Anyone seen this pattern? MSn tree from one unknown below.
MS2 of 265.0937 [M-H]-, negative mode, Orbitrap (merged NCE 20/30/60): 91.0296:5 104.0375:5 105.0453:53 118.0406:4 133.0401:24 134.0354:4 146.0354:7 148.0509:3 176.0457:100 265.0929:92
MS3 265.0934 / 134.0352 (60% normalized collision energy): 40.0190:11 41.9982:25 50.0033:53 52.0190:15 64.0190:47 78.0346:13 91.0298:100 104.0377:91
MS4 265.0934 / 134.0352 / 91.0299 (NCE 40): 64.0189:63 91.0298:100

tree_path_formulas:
C11H13N4O4-, minus C5H9NO3 gives C6H4N3O-, minus CHNO gives C5H3N2-
Question: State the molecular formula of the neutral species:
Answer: C11H14N4O4
Question: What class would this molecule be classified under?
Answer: Organoheterocyclic compounds / Pyrrolopyrimidines
Question: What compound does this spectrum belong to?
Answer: Forodesine
Question: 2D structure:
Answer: O=c1nc[nH]c2c(C3NC(CO)C(O)C3O)c[nH]c12
